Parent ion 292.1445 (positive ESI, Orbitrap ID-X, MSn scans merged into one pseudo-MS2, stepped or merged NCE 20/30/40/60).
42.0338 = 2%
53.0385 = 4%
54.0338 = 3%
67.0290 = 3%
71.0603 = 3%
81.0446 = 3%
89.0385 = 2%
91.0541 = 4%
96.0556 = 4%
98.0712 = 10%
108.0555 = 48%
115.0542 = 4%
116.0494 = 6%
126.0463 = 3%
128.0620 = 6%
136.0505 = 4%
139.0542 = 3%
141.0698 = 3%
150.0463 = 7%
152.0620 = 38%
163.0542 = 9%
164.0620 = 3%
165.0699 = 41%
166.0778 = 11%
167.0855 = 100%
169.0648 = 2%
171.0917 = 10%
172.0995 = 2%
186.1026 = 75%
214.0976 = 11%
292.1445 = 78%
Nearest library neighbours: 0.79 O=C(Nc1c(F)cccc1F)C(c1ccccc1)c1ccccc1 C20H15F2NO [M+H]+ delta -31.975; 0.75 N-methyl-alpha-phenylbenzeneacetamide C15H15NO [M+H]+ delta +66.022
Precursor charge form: [M+H]+
Molecular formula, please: C18H17N3O
Can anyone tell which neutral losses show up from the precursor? C6H6 (benzene) to 214.0976
Please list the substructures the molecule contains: amide, benzene ring, pyrazole
Structure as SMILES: Cn1cc(NC(=O)C(c2ccccc2)c2ccccc2)cn1
